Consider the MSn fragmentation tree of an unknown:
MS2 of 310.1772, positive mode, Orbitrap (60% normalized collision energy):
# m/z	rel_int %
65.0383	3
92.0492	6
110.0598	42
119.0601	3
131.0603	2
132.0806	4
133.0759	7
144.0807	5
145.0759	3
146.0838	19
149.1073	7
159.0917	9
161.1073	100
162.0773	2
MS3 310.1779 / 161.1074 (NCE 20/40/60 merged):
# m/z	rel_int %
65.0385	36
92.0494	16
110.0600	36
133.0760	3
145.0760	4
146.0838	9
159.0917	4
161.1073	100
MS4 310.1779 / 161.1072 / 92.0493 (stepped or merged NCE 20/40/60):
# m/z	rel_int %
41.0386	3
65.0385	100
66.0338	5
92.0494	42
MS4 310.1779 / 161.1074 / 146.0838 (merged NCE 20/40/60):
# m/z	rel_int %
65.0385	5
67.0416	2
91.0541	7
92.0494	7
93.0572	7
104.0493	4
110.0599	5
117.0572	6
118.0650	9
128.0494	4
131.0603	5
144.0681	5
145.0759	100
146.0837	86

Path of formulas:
C16H20N7+, minus C6H7N5 gives C10H13N2+, minus C4H7N gives C6H6N+
C16H20N7+, minus C6H7N5 gives C10H13N2+, minus CH3 gives C9H10N2+
Ionization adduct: [M+H]+. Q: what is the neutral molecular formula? C16H19N7. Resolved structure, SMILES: Cn1cnc2c(NCc3cccnc3N3CCCC3)ncnc21.
